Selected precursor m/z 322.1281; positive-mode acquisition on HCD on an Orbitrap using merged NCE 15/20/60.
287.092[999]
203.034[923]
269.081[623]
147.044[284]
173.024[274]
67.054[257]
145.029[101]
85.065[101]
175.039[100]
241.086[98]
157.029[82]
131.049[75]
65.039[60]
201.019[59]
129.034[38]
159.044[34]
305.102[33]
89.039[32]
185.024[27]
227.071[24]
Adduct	[M+NH4]+
Formula	C16H16O6
Fragments	287.092 C16H15O5+, 269.081 C16H13O4+, 241.086 C15H13O3+, 203.034 C11H7O4+, 175.039 C10H7O3+, 173.024 C10H5O3+, 85.065 C5H9O+, 67.054 C5H7+
Np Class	Shikimates and Phenylpropanoids / Coumarins
Name	Heraclenol
Smiles	CC(C)(O)C(O)COc1c2occc2cc2ccc(=O)oc12
Main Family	Rutaceae
